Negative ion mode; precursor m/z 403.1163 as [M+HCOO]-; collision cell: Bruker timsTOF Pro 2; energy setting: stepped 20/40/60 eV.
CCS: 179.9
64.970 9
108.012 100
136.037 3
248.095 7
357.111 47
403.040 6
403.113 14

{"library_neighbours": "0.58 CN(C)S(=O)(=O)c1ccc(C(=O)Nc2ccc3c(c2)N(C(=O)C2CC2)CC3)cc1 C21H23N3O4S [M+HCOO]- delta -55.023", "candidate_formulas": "C13H21F3N2O4S (+1.9 ppm), C17H27O2PS2 (-2.5 ppm), C14H14F4N6O (+4.4 ppm); 97 CHNOPSFCl formulas within 10 ppm", "formula": "C13H21F3N2O4S", "rdbe": "3", "groups": "amide, alcohol, sulfonamide, pyrrolidine, trifluoromethyl", "smiles": "CN(C)S(=O)(=O)C1CN(C(=O)C(O)C2CCC2)CC1C(F)(F)F"}
